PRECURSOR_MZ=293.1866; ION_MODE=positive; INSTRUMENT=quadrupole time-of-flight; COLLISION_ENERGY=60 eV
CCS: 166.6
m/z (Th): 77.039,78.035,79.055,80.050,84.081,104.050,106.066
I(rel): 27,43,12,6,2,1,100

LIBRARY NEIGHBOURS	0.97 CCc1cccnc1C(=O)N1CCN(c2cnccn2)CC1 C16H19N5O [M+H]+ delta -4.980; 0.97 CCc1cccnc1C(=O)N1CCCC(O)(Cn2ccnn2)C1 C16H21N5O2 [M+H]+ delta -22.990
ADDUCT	[M+H]+
FORMULA	C16H24N2O3
RDBE	6
SMILES	CCc1cccnc1C(=O)N1CC(COC)OC(C)(C)C1
